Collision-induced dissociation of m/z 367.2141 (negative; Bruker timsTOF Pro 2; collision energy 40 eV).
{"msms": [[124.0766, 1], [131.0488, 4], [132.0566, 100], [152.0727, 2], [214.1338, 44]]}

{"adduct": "[M-H]-", "neutral_mass": "368.2212", "candidate_formulas": "C21H28N4O2 (+0.4 ppm), C16H29ClN8 (+2.7 ppm), C11H29FN10OS (-4.6 ppm), C19H38Cl2O2 (-9.5 ppm); 38 CHNOPSFCl formulas within 10 ppm", "formula": "C21H28N4O2", "smiles": "O=C(CCCNC(=O)C1CC1)Nc1nc2ccccc2n1C1CCCCC1"}
